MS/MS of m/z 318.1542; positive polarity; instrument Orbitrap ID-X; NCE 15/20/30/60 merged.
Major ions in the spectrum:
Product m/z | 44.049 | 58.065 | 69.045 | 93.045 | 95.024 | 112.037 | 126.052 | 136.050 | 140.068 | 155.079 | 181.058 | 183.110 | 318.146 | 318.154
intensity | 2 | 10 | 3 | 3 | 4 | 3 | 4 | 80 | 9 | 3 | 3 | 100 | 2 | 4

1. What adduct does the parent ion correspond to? [M+H]+
2. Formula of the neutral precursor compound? C13H18F3N5O
3. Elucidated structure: Cc1nccc(NC(=O)N2CCCN(CC(F)(F)F)CC2)n1
